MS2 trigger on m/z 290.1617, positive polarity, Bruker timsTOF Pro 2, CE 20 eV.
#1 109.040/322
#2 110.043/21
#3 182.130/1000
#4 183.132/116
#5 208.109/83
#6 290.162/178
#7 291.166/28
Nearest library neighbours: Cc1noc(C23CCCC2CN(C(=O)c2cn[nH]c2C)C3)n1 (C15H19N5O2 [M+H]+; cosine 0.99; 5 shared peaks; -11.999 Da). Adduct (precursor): [M+H]+. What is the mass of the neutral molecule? 289.1539. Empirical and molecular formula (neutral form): C14H19N5O2. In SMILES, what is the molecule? CCc1nc(C2CCCN(C(=O)c3cn[nH]c3C)C2)no1. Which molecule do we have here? 3-(5-ethyl-1,2,4-oxadiazol-3-yl)-1-(5-methyl-1H-pyrazole-4-carbonyl)piperidine.
